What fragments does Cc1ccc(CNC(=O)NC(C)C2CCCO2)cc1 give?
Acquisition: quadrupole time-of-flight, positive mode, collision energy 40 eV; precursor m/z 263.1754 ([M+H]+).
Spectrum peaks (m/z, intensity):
strong (>30%): 99.081 [C6H11O+] 105.070 [C8H9+]
medium (5-30%): 77.039 [C6H5+] 79.055 [C6H7+] 81.070 [C6H9+] 98.097 [C6H12N+] 116.108 [C6H14NO+]
weak (<5%): 69.071 [C5H9+] 70.066 [C4H8N+] 103.055 [C8H7+]
CCS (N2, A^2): 158.7
